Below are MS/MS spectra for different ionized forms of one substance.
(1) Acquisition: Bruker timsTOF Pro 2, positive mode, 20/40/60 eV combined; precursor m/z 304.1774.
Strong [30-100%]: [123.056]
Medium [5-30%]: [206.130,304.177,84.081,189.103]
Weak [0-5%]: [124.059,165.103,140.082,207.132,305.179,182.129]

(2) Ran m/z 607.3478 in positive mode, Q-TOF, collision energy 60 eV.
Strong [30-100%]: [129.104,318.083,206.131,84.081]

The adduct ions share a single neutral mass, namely 303.1701 from 304.1774 as [M+H]+; 303.1703 from 607.3478 as [2M+H]+.
FORMULA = C15H21N5O2
FRAGMENTS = from the [M+H]+ precursor, 206.130 C11H16N3O+; 189.103 C11H13N2O+; 165.103 C9H13N2O+; 123.056 C6H7N2O+; 84.081 C5H10N+
SMILES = Cc1[nH]nc(C(=O)NC2CCCC2Oc2cnn(C)c2)c1C
